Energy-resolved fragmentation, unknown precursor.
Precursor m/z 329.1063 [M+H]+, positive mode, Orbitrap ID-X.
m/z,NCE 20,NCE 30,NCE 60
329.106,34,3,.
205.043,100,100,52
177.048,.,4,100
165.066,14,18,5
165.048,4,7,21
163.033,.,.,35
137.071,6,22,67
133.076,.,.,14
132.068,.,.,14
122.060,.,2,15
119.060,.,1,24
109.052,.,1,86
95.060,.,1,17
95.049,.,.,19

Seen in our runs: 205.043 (C10H9N2OS+) tops the low-energy scan, 177.048 (C9H9N2S+) tops the high-energy scan.
Annotate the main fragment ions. 205.043 C10H9N2OS+; 177.048 C9H9N2S+; 165.066 C8H9N2O2+; 165.048 C8H9N2S+; 163.033 C8H7N2S+; 137.071 C7H9N2O+; 133.076 C8H9N2+; 132.068 C8H8N2+. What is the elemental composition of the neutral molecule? C16H16N4O2S. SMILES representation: Cc1ccc(C=NNC(=O)CSc2nc3ccccc3n2C)o1. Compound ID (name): 2-[(1-methyl-1H-benzimidazol-2-yl)sulfanyl]-N'-[(5-methyl-2-furyl)methylene]acetohydrazide.
